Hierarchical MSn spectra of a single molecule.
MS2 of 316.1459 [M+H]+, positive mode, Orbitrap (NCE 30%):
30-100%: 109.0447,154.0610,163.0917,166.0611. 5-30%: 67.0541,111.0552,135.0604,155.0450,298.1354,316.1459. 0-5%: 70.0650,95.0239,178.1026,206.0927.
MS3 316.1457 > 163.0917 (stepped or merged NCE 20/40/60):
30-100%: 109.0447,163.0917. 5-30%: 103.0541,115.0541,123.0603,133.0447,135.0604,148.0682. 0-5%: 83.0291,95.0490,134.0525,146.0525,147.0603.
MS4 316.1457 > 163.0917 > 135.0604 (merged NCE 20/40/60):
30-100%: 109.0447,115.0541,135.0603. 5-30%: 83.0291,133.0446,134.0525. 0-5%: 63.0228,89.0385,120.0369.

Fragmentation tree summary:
C17H19FN3O2+ -(C6H7N3O2)-> C11H12F+ -(C2H4)-> C9H8F+
{"formula": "C17H18FN3O2", "smiles": "COc1nccc(C(=O)N2CCCC2Cc2cccc(F)c2)n1"}
